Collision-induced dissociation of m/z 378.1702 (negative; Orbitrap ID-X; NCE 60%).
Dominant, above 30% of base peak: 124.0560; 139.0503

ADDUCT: [M+Cl]-
NEUTRAL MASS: 343.2008
FORMULA: C18H25N5O2
SMILES: Cc1nc(NCCNC(=O)C(C)Oc2ccccc2)cc(N(C)C)n1
